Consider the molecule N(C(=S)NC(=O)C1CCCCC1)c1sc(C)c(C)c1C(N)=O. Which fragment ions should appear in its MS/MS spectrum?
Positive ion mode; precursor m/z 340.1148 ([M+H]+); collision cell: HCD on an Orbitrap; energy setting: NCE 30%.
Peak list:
213.0152 ... 100.0 (C8H9N2OS2+), 83.0851 ... 95.0 (C6H11+), 97.0103 ... 30.1, 323.0893 ... 11.0 (C15H19N2O2S2+), 195.9884 ... 9.9 (C8H6NOS2+), 111.0800 ... 7.4 (C7H11O+), 55.0540 ... 7.3 (C4H7+), 144.0443 ... 5.2
